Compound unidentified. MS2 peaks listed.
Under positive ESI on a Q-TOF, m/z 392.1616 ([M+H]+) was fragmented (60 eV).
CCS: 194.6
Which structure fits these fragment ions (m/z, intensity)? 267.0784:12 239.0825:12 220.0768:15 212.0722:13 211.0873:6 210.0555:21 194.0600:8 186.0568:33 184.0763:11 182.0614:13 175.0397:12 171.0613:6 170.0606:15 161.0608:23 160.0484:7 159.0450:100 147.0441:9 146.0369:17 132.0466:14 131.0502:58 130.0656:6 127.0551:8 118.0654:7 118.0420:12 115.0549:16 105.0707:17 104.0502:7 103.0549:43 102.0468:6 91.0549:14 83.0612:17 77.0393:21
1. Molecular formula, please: C22H21N3O4
2. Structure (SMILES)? COCc1c(C(=O)Nc2c(C)n(C)n(-c3ccccc3)c2=O)oc2ccccc12
